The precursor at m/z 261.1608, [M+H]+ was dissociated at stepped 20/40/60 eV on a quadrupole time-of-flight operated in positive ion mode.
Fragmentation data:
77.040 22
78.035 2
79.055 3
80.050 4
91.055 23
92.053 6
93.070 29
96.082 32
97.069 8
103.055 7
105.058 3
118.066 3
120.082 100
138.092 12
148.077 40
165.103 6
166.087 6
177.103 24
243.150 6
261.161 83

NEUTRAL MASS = 260.1525
PRECURSOR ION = C15H21N2O2+
FRAGMENTS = 243.150 C15H19N2O+, 177.103 C10H13N2O+, 148.077 C9H10NO+, 120.082 C8H10N+, 103.055 C8H7+, 96.082 C6H10N+, 91.055 C7H7+, 77.040 C6H5+
FORMULA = C15H20N2O2
RDBE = 7
GROUPS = amide, pyridine
SMILES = N1(C(=O)c2ccc(C(C)C)cn2)CCC12CCOC2
